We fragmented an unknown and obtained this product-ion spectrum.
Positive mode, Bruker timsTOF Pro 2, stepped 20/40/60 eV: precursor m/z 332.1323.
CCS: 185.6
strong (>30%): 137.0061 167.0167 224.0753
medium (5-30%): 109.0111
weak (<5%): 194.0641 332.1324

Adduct [M+H]+ -> M = 332.1323 - 1.0073 = 331.1250 Da
54 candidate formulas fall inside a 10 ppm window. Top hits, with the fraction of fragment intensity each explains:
C11H21N7OS2 +0.4 ppm, 64%
C15H22FNO4S -1.0 ppm, 100%
C18H21NO3S +2.4 ppm, 100%
C12H22N5O2PS +5.6 ppm, 100%
C11H18FN7O2S +7.1 ppm, 100%
Tied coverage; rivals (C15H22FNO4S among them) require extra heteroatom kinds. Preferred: C18H21NO3S, +2.4 ppm, RDBE 9.
Reading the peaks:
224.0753 C11H14NO2S+, loss of C7H8O
167.0167 C8H7O2S+, loss of C10H15NO
137.0061 C7H5OS+, loss of C11H17NO2
109.0111 C6H5S+, loss of C12H17NO3
The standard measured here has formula C18H21NO3S and structure Cc1cccc(OC(C)CNC(=O)c2cc3c(s2)CCOC3)c1.
